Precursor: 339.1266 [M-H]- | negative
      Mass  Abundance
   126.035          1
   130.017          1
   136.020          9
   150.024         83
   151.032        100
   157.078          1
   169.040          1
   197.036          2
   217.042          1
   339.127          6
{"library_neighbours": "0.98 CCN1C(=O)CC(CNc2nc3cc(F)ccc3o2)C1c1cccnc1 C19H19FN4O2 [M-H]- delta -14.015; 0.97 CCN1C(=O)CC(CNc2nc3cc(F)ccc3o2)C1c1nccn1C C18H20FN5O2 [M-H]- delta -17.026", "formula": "C18H17FN4O2", "precursor_ion": "C18H16FN4O2-", "smiles": "CN1C(=O)CC(CNc2nc3cc(F)ccc3o2)C1c1cccnc1", "instrument": "Bruker timsTOF Pro 2", "collision_energy": "40 eV", "ccs": "180.2"}
